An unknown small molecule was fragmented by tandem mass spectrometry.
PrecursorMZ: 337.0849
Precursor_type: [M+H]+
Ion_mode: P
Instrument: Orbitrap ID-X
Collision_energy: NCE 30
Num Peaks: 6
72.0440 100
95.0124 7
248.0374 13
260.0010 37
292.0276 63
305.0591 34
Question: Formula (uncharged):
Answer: C15H16N2O5S
Question: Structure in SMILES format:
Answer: c1(C(=O)N(C)C)sc(NC(=O)c2ccco2)c(C(=O)OC)c1C
Question: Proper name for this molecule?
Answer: methyl 5-[(dimethylamino)carbonyl]-2-(2-furoylamino)-4-methyl-3-thiophenecarboxylate
